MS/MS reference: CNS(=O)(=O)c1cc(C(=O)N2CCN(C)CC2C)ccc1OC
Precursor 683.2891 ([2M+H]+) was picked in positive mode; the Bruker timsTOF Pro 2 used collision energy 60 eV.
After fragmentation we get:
108.0439 11 C6H6NO+
115.1243 9 C6H15N2+
178.0867 8 C10H12NO2+
179.0640 14
191.0640 46
228.0329 100 C9H10NO4S+
Ion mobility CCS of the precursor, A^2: 256.1
